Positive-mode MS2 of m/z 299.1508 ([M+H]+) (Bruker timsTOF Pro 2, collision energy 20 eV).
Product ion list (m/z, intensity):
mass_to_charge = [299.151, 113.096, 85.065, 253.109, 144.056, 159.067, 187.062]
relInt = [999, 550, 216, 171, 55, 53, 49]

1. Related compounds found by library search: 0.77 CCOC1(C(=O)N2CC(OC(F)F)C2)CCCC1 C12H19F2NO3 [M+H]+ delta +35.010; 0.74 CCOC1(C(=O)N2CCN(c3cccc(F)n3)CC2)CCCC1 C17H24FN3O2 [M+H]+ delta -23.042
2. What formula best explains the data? C16H18N4O2
3. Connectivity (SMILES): CCOC1(c2nc(-c3nccc4[nH]ccc34)no2)CCCC1
